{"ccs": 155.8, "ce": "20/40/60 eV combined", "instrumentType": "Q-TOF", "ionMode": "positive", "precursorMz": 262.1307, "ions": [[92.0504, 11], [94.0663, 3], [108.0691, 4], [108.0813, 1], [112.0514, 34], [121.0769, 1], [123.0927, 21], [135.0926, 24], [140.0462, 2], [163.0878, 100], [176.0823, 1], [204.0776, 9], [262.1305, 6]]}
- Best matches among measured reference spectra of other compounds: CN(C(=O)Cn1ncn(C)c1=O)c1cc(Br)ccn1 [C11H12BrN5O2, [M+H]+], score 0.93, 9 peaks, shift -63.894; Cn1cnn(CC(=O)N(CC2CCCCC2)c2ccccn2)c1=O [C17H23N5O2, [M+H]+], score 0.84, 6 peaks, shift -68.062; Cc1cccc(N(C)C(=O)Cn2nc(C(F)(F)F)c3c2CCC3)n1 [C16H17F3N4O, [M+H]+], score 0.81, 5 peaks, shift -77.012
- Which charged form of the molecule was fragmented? [M+H]+
- Candidate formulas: C9H16FN5O3 (-1.1 ppm), C12H15N5O2 (+3.3 ppm), C6H17F2N5O4 (-5.5 ppm), C9H19ClF3N3 (+5.6 ppm), C7H15F4N5O (+8.2 ppm); 12 CHNOPSFCl formulas within 10 ppm
- So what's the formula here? C12H15N5O2
- Note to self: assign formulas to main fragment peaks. 163.0878 C9H11N2O+, 135.0926 C8H11N2+, 112.0514 C4H6N3O+
- Suggested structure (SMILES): Cc1ccc(N(C)C(=O)Cn2ncn(C)c2=O)nc1
